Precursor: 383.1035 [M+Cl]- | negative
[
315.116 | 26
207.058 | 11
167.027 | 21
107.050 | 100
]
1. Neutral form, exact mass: 348.1335
2. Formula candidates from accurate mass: C10H18ClFN10O (+1.0 ppm), C18H16N6O2 (+1.8 ppm), C12H26FO8P (-2.4 ppm), C12H18F2N6O4 (-4.8 ppm); 46 CHNOPSFCl formulas within 5 ppm
3. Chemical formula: C18H16N6O2
4. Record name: N-{1-[3-(1-methyl-1H-1,2,3-benzotriazol-5-yl)-1,2,4-oxadiazol-5-yl]ethyl}benzamide
5. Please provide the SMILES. CC(NC(=O)c1ccccc1)c1nc(-c2ccc3c(c2)nnn3C)no1
6. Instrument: Orbitrap ID-X
7. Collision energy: 30% (normalized)
